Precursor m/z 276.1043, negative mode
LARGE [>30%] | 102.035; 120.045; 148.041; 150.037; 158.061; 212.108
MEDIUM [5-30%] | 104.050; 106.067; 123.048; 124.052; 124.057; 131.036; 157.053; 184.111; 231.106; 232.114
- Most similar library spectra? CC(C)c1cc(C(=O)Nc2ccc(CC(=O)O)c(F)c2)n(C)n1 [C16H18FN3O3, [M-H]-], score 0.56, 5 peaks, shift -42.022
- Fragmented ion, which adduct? [M-H]-
- Which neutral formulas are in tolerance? C6H18F2N5O3P (+0.2 ppm), C7H18ClF2N5O2 (-0.5 ppm), C15H16FNO3 (+0.6 ppm), C18H15NO2 (+4.7 ppm); 22 CHNOPSFCl formulas within 10 ppm
- Neutral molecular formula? C15H16FNO3
- What's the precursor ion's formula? C15H15FNO3-
- Fragment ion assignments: 212.108 C14H14NO-; 150.037 C8H5FNO-; 102.035 C7H4N-
- Which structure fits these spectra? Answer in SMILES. O=C(O)Cc1ccc(NC(=O)C2CC=CCC2)cc1F
- Instrument: Bruker timsTOF Pro 2
- Which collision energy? 40 eV
- CCS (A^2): 166.5
